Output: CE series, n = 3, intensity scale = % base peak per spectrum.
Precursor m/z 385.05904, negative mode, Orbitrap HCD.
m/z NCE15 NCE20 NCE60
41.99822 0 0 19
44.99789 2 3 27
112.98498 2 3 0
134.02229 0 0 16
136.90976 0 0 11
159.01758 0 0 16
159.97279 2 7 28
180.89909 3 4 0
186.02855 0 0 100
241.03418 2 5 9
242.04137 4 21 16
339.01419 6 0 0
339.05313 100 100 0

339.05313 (C14H10F3N4OS-) rules the low-energy spectrum, and 186.02855 (C7H3F3N3-) rules the high-energy one.
{"adduct": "[M+HCOO]-", "fragments": "339.05313 C14H10F3N4OS-, 186.02855 C7H3F3N3-, 41.99822 CNO-", "formula": "C14H11F3N4OS", "smiles": "O=C(Cc1ccsc1)NCc1nnc2cc(C(F)(F)F)ccn12"}
